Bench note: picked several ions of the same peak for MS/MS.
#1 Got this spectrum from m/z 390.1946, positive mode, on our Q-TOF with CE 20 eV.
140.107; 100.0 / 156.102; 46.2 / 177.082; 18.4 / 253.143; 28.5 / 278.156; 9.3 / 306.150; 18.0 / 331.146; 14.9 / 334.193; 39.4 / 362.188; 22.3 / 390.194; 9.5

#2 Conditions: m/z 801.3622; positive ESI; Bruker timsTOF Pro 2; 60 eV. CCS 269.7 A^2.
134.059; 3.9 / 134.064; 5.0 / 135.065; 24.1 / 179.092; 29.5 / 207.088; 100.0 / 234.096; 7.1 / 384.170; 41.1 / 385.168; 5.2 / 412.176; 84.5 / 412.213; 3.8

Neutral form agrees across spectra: 389.1873 from 390.1946 as [M+H]+, 389.1865 from 801.3622 as [2M+Na]+.
{"formula": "C19H24FN5O3", "fragments": "from the [2M+Na]+ precursor, 412.176 C19H24FN5NaO3+; 234.096 C8H13N5NaO2+; 179.092 C8H11N4O+", "name": "3-{1-[3-(4-fluorophenyl)-2-(5-methyl-1H-1,2,3,4-tetrazol-1-yl)propanoyl]piperidin-3-yl}propanoic acid", "smiles": "Cc1nnnn1C(Cc1ccc(F)cc1)C(=O)N1CCCC(CCC(=O)O)C1"}
